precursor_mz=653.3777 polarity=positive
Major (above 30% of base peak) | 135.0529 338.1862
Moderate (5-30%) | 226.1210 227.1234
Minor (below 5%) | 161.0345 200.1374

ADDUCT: [2M+Na]+
FORMULA: C18H25N3O2
SMILES: Cc1nc(NC(=O)NC(Cc2ccccc2)C(C)(C)C)oc1C
INSTRUMENT: Bruker timsTOF Pro 2
COLLISION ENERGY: 60 eV
CCS: 260.7
